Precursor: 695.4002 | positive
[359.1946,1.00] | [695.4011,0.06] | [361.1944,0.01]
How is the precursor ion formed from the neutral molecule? [2M+Na]+
Candidate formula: C18H28N2O4
Write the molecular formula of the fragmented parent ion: C36H56N4NaO8+
Instrument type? Bruker timsTOF Pro 2
Which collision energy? 20 eV
Collision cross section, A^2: 278.7
